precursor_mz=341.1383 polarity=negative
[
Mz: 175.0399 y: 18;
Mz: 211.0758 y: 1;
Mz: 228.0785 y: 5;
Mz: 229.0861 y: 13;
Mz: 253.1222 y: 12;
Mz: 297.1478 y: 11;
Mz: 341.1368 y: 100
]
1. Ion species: [M-H]-
2. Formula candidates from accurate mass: C14H27ClO7 (+3.1 ppm), C20H22O5 (-3.4 ppm), C12H24ClFN4O4 (-4.2 ppm), C16H18N6O3 (+4.5 ppm); 29 CHNOPSFCl formulas within 5 ppm
3. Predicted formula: C20H22O5
4. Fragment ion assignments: 297.1478 C19H21O3-, 253.1222 C17H17O2-, 229.0861 C14H13O3-, 228.0785 C14H12O3-, 175.0399 C10H7O3-
5. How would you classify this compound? Phenylpropanoids and polyketides > Coumarins and derivatives > Hydroxycoumarins
6. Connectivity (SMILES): Oc1c(C(C)(C=C)CC2CC(C)C(=O)O2)c(=O)oc2cccc(C)c12
7. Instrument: Orbitrap ID-X
8. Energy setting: NCE 20
